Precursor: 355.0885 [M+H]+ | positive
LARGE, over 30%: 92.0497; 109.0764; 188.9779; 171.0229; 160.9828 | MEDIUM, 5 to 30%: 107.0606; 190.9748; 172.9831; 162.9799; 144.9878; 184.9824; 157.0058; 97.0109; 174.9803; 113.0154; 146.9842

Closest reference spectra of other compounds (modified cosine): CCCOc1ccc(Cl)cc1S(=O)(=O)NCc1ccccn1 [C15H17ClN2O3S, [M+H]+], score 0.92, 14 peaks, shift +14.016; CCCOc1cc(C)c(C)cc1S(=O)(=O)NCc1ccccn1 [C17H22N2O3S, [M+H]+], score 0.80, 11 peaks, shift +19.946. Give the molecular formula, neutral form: C16H19ClN2O3S. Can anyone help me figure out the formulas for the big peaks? 188.9779 C7H6ClO2S+, 160.9828 C6H6ClOS+, 109.0764 C6H9N2+, 107.0606 C6H7N2+, 92.0497 C6H6N+. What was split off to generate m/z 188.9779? C9H14N2O. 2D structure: CCCOc1cc(C)c(Cl)cc1S(=O)(=O)NCc1ccccn1. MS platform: Bruker timsTOF Pro 2. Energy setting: 40 eV. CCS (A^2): 184.4.
